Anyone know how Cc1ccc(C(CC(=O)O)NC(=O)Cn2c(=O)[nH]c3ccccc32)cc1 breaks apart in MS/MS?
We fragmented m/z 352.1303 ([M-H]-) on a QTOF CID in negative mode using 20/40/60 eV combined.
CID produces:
117.0463 / 0.17 "C7H5N2-" | 132.0329 / 0.16 "C7H4N2O-" | 145.0407 / 1.00 "C8H5N2O-" | 147.0564 / 0.21 "C8H7N2O-" | 173.0355 / 0.37 "C9H5N2O2-" | 178.0874 / 0.10 "C10H12NO2-" | 190.0621 / 0.93 "C9H8N3O2-" | 352.1307 / 0.85 "C19H18N3O4-"
CCS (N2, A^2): 184.3
